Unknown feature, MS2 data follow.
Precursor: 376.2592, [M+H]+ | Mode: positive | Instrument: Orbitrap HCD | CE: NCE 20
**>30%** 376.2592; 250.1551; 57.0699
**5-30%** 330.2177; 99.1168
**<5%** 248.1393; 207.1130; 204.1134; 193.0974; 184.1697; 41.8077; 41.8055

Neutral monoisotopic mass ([M+H]+): 376.2592 - 1.0073 = 375.2519 Da
Within 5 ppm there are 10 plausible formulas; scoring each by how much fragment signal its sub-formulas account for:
C19H35F2N3S -0.1 ppm, 94%
C21H33N3O3 -0.7 ppm, 98%
C16H34ClN7O +1.6 ppm, 97%
C14H33N9OS -2.5 ppm, 97%
Selected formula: C21H33N3O3 (error -0.7 ppm, RDBE 7).
Fragment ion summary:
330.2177 C19H28N3O2+, loss of ethanol (C2H6O)
250.1551 C13H20N3O2+, loss of C8H14O
99.1168 C7H15+, loss of C14H19N3O3
57.0699 C4H9+, loss of C17H25N3O3; butyl cation
Hence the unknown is c1cc(C(=O)OCC)cnc1N1CCCN(C(=O)C(C)C(CC)CC)CC1, corresponding to C21H33N3O3.
